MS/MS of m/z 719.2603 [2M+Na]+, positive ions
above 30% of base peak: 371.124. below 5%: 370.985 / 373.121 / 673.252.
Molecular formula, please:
C17H21ClN4O2
Instrument:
Bruker timsTOF Pro 2
Energy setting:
20 eV
CCS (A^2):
256.0
